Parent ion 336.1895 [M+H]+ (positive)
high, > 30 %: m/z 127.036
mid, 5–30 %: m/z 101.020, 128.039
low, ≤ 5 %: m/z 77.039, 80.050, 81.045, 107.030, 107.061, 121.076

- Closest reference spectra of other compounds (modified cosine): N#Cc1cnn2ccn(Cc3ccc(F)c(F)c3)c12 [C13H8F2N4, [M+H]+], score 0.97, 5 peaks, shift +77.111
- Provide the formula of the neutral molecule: C18H23F2N3O
- Major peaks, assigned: 127.036 C7H5F2+; 107.030 C7H4F+
- Candidate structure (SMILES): CC(C)n1cc(C2CN(Cc3cccc(F)c3F)CC2CO)cn1
- What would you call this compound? [(3S,4R)-1-[(2,3-difluorophenyl)methyl]-4-[1-(propan-2-yl)-1H-pyrazol-4-yl]pyrrolidin-3-yl]methanol
- MS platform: Bruker timsTOF Pro 2
- Which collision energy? 60 eV
- CCS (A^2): 183.9
